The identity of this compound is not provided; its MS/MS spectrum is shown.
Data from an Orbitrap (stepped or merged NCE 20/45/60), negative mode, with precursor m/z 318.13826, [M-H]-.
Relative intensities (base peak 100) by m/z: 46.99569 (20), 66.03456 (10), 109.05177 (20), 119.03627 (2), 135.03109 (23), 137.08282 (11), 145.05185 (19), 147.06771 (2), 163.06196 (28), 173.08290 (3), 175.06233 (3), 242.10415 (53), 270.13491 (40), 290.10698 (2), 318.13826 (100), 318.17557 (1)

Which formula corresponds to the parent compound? C15H21N5OS
Inferred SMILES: CSCCC(C(=O)Nc1n[nH]c(C2CCC2)n1)n1cccc1
